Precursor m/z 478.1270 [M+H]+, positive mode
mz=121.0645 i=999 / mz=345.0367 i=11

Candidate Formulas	C19H25F2N3O5S2 (-1.4 ppm), C25H23N3O3S2 (+3.4 ppm), C24H25ClFNO4S (+4.3 ppm); 173 CHNOPSFCl formulas within 5 ppm
Formula	C25H23N3O3S2
Rdbe	16
Smiles	COc1ccc(Cn2c(SCC(=O)N3CCCc4ccccc43)nc3ccsc3c2=O)cc1
Instrument	Orbitrap ID-X
Collision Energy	NCE 20
